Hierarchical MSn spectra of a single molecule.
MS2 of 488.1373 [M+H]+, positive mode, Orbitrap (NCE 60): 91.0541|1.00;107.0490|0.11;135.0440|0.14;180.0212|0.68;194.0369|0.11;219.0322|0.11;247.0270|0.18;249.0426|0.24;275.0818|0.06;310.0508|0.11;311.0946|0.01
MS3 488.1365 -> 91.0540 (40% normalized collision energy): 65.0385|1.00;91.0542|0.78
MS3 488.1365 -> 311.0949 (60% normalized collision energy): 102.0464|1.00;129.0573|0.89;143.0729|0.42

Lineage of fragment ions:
C27H23ClN3O4+ -(C20H16ClN3O4)-> C7H7+
1. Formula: C27H22ClN3O4
2. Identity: Nidufexor
3. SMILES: Cn1nc(C(=O)N(Cc2ccccc2)Cc2ccc(C(=O)O)cc2)c2c1-c1cc(Cl)ccc1OC2
